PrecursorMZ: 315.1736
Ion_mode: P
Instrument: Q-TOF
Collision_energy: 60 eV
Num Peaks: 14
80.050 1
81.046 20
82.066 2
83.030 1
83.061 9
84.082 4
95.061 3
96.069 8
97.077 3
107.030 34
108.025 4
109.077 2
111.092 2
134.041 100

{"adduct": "[M+H]+", "neutral_mass": "314.1655", "formula": "C16H19FN6", "rdbe": "10", "groups": "tertiary amine, nitrile, benzene ring, pyrrolidine, aryl fluoride", "name": "4-{[(3R,4S)-3-(dimethylamino)-4-(1H-1,2,3-triazol-1-yl)pyrrolidin-1-yl]methyl}-3-fluorobenzonitrile", "smiles": "CN(C)C1CN(Cc2ccc(C#N)cc2F)CC1n1ccnn1"}
